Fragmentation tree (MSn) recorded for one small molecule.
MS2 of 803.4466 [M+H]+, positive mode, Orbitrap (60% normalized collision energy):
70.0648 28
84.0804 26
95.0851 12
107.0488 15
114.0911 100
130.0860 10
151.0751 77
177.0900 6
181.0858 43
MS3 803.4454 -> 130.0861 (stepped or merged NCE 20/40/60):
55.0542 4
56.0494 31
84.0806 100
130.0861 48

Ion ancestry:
C46H63N2O10+ -(C40H51NO8)-> C6H12NO2+
{"formula": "C46H62N2O10", "smiles": "COc1ccc(CCC(OC(=O)C2CCCCN2C(=O)C(c2cc(OC)c(OC)c(OC)c2)C2CCCCC2)c2cccc(OCCN3CCOCC3)c2)cc1OC", "name": "SAFit2"}
